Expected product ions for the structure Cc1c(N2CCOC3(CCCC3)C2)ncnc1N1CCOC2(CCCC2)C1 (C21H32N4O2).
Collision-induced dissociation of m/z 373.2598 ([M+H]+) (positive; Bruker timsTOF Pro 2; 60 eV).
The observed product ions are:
m/z 79.0547 : 287 <C6H7+> / 81.0703 : 421 <C6H9+> / 107.0608 : 269 / 122.0710 : 181 <C6H8N3+> / 133.0763 : 241 <C8H9N2+> / 151.0964 : 243 / 161.0834 : 284 <C8H9N4+> / 163.0981 : 382 <C8H11N4+> / 177.1137 : 880 <C9H13N4+> / 195.1241 : 205 <C9H15N4O+> / 261.1712 : 209 <C14H21N4O+> / 275.1868 : 1000 <C15H23N4O+> / 293.1975 : 336 <C15H25N4O2+>
